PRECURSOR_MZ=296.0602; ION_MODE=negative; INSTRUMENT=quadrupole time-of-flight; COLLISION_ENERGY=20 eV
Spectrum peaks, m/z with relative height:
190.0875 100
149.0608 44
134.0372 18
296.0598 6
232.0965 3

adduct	[M-H]-
neutral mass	297.0671
formula	C13H15NO5S
precursor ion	C13H14NO5S-
fragments	134.0372 C8H6O2-
groups	ester; amide; sulfone; methoxy; benzene ring
smiles	COC(=O)c1ccc(S(=O)(=O)CC(=O)NC2CC2)cc1
